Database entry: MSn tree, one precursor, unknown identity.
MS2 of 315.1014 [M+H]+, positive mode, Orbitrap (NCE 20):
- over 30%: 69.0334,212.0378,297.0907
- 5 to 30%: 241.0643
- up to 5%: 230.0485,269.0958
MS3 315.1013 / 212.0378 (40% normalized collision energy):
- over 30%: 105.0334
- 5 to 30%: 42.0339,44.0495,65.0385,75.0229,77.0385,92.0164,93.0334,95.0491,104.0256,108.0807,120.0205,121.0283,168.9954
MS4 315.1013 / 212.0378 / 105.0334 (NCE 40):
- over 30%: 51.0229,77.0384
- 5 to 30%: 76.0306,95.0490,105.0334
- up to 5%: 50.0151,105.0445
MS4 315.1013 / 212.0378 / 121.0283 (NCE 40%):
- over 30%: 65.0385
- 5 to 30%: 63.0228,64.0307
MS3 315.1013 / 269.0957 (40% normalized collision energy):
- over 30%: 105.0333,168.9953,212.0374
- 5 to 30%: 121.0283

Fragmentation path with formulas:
C13H19N2O5S+, minus C4H9NO2 gives C9H10NO3S+, minus C2H5NO2S gives C7H5O+
C13H19N2O5S+, minus CH2O2 gives C12H17N2O3S+
What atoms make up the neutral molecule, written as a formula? C13H18N2O5S
Give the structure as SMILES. CC(CNC(=O)c1cccc(S(=O)(=O)N(C)C)c1)C(=O)O
